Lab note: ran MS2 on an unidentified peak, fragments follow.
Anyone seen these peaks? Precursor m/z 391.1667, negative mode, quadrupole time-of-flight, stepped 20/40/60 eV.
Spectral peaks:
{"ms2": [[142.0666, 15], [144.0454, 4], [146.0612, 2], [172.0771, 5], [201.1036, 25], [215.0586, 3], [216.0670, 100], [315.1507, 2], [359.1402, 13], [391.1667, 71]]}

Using [M-H]-, the arithmetic 391.1667 + 1.0073 gives 392.1740 Da for M.
Q: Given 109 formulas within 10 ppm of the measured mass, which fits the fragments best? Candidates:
C16H24N8O2S -0.8 ppm, 100%
C23H24N2O4 +0.9 ppm, 100%
C20H25FN2O5 -2.0 ppm, 100%
C18H25ClN6O2 +3.1 ppm, 100%
Tied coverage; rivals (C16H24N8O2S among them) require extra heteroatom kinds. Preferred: C23H24N2O4, +0.9 ppm, RDBE 13.
Breaking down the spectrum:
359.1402 C22H19N2O3-, loss of methanol (CH4O)
216.0670 C12H10NO3-, loss of C11H13NO
201.1036 C12H13N2O-, loss of C11H10O3
172.0771 C11H10NO-, loss of C12H13NO3
142.0666 C10H8N-, loss of C13H15NO4
Substructures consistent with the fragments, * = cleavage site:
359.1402 *C(=O)C(NC(=O)CC(C)c1c[nH]c2ccccc12)c1ccc2c(c1)CCO2
216.0670 *CC(=O)NC(C(*)=O)c1ccc2c(c1)CCO2
201.1036 *NC(=O)CC(C)c1c[nH]c2ccccc12
172.0771 *C(=O)CC(*)c1c[nH]c2ccccc12
Compound: COC(=O)C(NC(=O)CC(C)c1c[nH]c2ccccc12)c1ccc2c(c1)CCO2; Formula: C23H24N2O4
